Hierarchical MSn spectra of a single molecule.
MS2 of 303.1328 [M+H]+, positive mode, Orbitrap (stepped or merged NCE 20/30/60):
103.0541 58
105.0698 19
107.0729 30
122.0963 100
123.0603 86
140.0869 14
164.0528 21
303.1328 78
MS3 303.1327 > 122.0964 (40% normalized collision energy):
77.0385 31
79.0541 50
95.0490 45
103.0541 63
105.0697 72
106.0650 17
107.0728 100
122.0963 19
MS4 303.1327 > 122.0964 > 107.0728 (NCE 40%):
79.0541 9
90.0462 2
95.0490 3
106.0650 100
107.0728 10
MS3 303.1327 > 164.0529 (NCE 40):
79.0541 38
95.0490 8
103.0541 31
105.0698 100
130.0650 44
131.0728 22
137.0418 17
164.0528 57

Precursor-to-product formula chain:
C17H20FN2S+ -(C9H8FNS)-> C8H12N+ -(CH3)-> C7H9N+
C17H20FN2S+ -(C8H10FN)-> C9H10NS+
FORMULA	C17H19FN2S
SMILES	Cc1ccc(C)c(NC(=S)NCCc2ccc(F)cc2)c1
